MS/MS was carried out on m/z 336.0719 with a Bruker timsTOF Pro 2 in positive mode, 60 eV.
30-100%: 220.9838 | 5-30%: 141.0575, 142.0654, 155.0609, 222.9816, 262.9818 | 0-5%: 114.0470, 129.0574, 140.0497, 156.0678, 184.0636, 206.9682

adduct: [M+H]+
neutral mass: 335.0633
precursor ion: C15H19BrN3O+
fragments: 262.9818 C11H8BrN2O+, 220.9838 C10H8BrN+, 206.9682 C9H6BrN+, 184.0636 C11H8N2O+, 155.0609 C10H7N2+, 142.0654 C10H8N+, 141.0575 C10H7N+, 129.0574 C9H7N+
formula: C15H18BrN3O
rdbe: 8
groups: urea, benzene ring, pyridine, aryl bromide
name: 1-[(7-bromoquinolin-6-yl)methyl]-3-methyl-3-(propan-2-yl)urea
smiles: CC(C)N(C)C(=O)NCc1cc2cccnc2cc1Br
